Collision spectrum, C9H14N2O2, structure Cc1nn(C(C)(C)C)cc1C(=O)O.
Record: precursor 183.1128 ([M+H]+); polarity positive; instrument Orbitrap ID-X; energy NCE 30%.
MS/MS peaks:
30-100%: 127.050
5-30%: 57.070 / 83.060 / 97.076 / 141.066 / 183.113
0-5%: 109.039
